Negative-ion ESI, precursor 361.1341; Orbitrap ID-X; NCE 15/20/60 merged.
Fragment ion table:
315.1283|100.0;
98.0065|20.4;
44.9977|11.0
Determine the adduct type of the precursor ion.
[M+HCOO]-
Neutral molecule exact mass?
316.1358
Molecular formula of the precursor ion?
C17H21N4O3S-
Which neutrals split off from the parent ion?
CH2O2 (formic acid from the adduct) to 315.1283
Identify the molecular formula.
C16H20N4OS
Translate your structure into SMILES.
O=C(NCC1CCN(c2ccccn2)CC1)Nc1cccs1
